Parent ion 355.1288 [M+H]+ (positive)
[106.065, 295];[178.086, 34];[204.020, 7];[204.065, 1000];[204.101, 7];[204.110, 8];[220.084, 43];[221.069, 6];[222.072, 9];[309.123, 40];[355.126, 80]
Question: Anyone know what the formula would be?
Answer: C19H18N2O5
Question: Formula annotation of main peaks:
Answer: 220.084 C11H12N2O3+; 204.065 C11H10NO3+; 106.065 C7H8N+
Question: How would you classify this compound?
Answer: Carboxylic acids and derivatives / Amino acids, peptides, and analogues
Question: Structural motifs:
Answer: carboxylic acid, amide, methoxy, benzene ring, indole
Question: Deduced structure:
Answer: COc1ccc(OC)c2[nH]c(C(=O)NC(C(=O)O)c3ccccc3)cc12
Question: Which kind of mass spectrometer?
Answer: Orbitrap ID-X
Question: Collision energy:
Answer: 15% (normalized)
